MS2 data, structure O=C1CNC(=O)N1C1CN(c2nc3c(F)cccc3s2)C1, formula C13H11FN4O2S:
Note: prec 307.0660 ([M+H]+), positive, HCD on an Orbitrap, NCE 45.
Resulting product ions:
111.0552, Intensität 3 "C5H7N2O+"
154.0121, Intensität 8 "C7H5FNS+"
180.0280, Intensität 2 "C9H7FNS+"
181.0230, Intensität 100 "C8H6FN2S+"
207.0389, Intensität 32 "C10H8FN2S+"
250.0447, Intensität 5 "C11H9FN3OS+"
307.0665, Intensität 9 "C13H12FN4O2S+"
